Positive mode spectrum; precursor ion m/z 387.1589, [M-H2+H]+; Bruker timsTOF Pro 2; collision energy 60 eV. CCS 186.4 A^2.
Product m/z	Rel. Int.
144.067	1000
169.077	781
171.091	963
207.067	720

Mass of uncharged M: 388.1666. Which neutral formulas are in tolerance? C16H26FN4O4P (-0.8 ppm), C20H25ClN4O2 (+1.7 ppm), C26H25FS (+3.0 ppm), C10H20F4N10O2 (-8.8 ppm); 108 CHNOPSFCl formulas within 10 ppm. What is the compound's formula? C20H25ClN4O2. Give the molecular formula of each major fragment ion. 171.091 C11H11N2+; 144.067 C9H8N2+. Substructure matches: amide; aniline nitrogen; benzene ring; aryl chloride. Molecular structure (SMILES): CC(C)(C)c1noc(CCC(=O)N2CCN(C3CC3)c3ccc(Cl)cc32)n1. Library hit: 3-(3-tert-butyl-1,2,4-oxadiazol-5-yl)-1-(7-chloro-4-cyclopropyl-1,2,3,4-tetrahydroquinoxalin-1-yl)propan-1-one.
